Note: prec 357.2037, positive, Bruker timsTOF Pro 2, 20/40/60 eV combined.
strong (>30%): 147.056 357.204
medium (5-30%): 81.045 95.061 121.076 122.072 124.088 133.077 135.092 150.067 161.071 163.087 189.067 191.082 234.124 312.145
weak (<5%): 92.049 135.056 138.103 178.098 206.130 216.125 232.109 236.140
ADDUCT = [M+H]+
NEUTRAL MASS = 356.1961
PRECURSOR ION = C18H25N6O2+
FRAGMENTS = 234.124 C12H16N3O2+; 189.067 C10H9N2O2+; 150.067 C7H8N3O+; 147.056 C8H7N2O+; 124.088 C6H10N3+
FORMULA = C18H24N6O2
RDBE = 10
SMILES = CCN1C(=O)CCC(C(=O)N2CCn3cncc3C2)C1c1ccnn1C
